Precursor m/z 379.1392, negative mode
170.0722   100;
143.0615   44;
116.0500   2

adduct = [M-H]-
neutral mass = 380.1460
formula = C18H19F3N4O2
precursor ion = C18H18F3N4O2-
fragments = 170.0722 C10H8N3-
groups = urea; benzene ring; pyrimidine; trifluoromethyl
smiles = c1(-c2ncc(NC(=O)NC(CC3CCCO3)C(F)(F)F)cn2)ccccc1
instrument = Bruker timsTOF Pro 2
collision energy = 60 eV
ccs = 190.7
